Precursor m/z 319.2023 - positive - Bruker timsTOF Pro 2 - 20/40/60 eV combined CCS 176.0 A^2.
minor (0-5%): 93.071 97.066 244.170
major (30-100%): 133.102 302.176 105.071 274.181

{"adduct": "[M+H]+", "formula": "C18H26N2O3", "smiles": "Cc1ccc(C(C)(C)C(=O)NCC2(C(N)=O)CCOCC2)cc1"}
